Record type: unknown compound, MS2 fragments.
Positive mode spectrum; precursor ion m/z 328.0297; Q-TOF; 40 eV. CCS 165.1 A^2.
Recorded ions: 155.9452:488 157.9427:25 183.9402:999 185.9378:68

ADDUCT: [M+H]+
NEUTRAL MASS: 327.0219
PRECURSOR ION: C12H15BrN3O3+
FORMULA: C12H14BrN3O3
GROUPS: amide; methoxy; pyridine; pyrrolidine; aryl bromide
SMILES: COC1CC(C(N)=O)N(C(=O)c2cncc(Br)c2)C1
NAME: (2S,4S)-1-(5-bromopyridine-3-carbonyl)-4-methoxypyrrolidine-2-carboxamide
